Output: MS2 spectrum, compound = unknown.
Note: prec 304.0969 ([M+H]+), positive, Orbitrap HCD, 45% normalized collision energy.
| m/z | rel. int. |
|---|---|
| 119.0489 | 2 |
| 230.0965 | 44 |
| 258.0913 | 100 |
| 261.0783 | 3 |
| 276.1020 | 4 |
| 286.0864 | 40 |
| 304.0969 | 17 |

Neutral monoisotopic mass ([M+H]+): 304.0969 - 1.0073 = 303.0896 Da
How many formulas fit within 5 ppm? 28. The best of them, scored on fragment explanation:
C10H15FN5O3P -0.1 ppm, 100%
C19H13NO3 +0.3 ppm, 100%
C11H14F5NO3 +0.8 ppm, 99%
C9H11F2N7O3 +1.6 ppm, 100%
Tie-break: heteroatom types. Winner C19H13NO3 (+0.3 ppm, RDBE 14); runner-up C9H11F2N7O3 needs more element kinds.
Here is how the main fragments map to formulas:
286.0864 C19H12NO2+, loss of water (H2O)
276.1020 C18H14NO2+, loss of carbon monoxide (CO)
258.0913 C18H12NO+, loss of formic acid (or H2O + CO) (CH2O2)
230.0965 C17H12N+, loss of C2H2O3
These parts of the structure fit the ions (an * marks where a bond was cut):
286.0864 *C(=O)c1cc2ccccc2nc1-c1cc2ccc(C)cc2o1
258.0913 *c1cc2ccccc2nc1-c1cc2ccc(C)cc2o1
So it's Cc1ccc2cc(-c3nc4ccccc4cc3C(=O)O)oc2c1, which fits C19H13NO3.
